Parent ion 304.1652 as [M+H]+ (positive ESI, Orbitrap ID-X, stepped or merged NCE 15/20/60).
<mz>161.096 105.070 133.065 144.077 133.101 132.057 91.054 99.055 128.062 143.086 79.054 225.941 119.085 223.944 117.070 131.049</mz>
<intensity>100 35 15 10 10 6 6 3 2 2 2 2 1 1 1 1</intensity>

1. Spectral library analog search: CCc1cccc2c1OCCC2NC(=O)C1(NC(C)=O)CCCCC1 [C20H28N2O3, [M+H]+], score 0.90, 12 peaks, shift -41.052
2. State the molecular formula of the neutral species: C16H21N3O3
3. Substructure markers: 91.054 = benzyl/tropylium
4. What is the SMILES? c1ccc2c(c1CC)OCCC2NC(=O)N1CCNC(=O)C1
